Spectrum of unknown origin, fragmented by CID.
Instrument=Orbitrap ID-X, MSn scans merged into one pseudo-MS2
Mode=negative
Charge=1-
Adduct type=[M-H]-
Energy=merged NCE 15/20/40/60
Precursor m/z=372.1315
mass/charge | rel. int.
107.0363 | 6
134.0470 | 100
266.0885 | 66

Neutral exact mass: 373.1386. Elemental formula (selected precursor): C17H18N5O5-. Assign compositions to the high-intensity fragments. 266.0885 C10H12N5O4-, 134.0470 C5H4N5-. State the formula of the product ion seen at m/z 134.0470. C5H4N5-. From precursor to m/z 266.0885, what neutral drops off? C7H6O. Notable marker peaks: 134.0470 = deprotonated adenine. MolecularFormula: C17H19N5O5. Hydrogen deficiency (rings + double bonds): 11. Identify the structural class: Nucleosides, nucleotides, and analogues / Purine nucleosides. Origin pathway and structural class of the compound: Carbohydrates > Nucleosides. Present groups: phenol, alcohol, benzene ring, imidazole, pyrimidine. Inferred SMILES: OCC1OC(n2cnc3c(NCc4ccc(O)cc4)ncnc32)C(O)C1O. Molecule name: N6-(4-Hydroxybenzyl)-adenosine. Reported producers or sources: Solanum lycopersicum, Gastrodia elata.
